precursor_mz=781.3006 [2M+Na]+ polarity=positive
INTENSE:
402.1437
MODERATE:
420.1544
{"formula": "C16H24F3N3O2S", "instrument": "Bruker timsTOF Pro 2", "collision_energy": "60 eV", "ccs": "283.5"}
